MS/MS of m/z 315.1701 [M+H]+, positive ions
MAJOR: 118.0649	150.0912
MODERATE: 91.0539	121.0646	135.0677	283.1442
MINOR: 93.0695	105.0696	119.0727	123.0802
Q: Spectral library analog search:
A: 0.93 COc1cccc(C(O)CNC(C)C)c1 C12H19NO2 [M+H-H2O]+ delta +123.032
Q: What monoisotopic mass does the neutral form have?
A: 314.1630
Q: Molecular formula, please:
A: C18H22N2O3
Q: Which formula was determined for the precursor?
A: C18H23N2O3+
Q: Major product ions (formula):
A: 150.0912 C9H12NO+; 121.0646 C8H9O+; 118.0649 C8H8N+
Q: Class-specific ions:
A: 91.0539 = benzyl/tropylium
Q: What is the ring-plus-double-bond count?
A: 9
Q: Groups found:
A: methoxy; urea; benzene ring
Q: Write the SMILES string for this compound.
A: c1(NC(=O)NCC(OC)c2ccccc2OC)cccc(C)c1
Q: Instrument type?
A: Orbitrap ID-X
Q: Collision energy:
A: NCE 20/30/60 merged
